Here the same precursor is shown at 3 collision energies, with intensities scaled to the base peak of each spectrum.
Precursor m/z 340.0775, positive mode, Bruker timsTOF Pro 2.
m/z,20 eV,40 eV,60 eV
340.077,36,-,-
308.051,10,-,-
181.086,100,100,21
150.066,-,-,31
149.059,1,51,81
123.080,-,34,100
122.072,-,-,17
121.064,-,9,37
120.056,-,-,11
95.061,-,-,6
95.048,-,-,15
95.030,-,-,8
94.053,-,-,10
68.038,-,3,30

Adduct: [M+H]+
Formula: C14H14FN3O4S
Smiles: COC(=O)c1c(NS(=O)(=O)c2cccc(F)c2)nc2n1CCC2
